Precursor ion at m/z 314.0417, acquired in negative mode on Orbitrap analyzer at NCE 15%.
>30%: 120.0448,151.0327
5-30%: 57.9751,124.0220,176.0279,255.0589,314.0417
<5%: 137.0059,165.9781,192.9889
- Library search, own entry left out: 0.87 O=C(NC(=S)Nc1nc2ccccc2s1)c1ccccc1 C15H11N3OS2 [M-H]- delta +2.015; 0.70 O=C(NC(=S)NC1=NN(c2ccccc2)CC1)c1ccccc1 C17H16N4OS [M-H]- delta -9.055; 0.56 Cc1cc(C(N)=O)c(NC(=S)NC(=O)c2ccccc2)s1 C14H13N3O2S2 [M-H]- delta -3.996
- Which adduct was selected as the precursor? [M-H]-
- So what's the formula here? C15H13N3OS2
- Which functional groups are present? amide, nitrile, benzene ring, thiophene
- Best-matching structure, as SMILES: Cc1sc(NC(=S)NC(=O)c2ccccc2)c(C#N)c1C
